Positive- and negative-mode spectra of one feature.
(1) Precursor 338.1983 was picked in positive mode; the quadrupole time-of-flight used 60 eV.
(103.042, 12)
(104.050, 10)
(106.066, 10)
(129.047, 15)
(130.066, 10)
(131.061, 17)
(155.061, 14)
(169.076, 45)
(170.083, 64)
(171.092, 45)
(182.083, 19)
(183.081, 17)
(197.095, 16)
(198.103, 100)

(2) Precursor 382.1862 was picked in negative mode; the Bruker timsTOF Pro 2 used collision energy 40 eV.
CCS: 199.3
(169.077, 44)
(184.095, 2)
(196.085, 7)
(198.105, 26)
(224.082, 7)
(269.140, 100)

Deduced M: 337.1910 from 338.1983 as [M+H]+; 337.1880 from 382.1862 as [M+HCOO]-.
1. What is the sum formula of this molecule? C19H23N5O
2. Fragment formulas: from the [M+H]+ precursor, 198.103 C12H12N3+, 182.083 C12H10N2+, 171.092 C11H11N2+, 170.083 C11H10N2+, 169.076 C11H9N2+
3. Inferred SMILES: CCN(CC(C)C#N)C(=O)CNc1ccc(-c2nccc(C)n2)cc1
